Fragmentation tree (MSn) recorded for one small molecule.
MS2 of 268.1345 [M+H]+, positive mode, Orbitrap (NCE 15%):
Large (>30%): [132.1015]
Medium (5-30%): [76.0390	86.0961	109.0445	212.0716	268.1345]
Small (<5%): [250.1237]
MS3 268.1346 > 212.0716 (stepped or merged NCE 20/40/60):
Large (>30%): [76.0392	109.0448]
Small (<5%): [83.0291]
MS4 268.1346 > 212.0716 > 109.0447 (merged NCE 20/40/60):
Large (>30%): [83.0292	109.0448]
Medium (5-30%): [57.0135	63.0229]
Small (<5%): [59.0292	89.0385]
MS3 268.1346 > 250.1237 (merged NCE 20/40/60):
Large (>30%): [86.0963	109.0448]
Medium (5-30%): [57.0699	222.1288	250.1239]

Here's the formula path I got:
C14H19FNO3+ -(C4H8)-> C10H11FNO3+ -(C3H5NO3)-> C7H6F+
C14H19FNO3+ -(H2O)-> C14H17FNO2+
{"formula": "C14H18FNO3", "smiles": "CCC(C)N(CC(=O)O)C(=O)Cc1ccccc1F"}
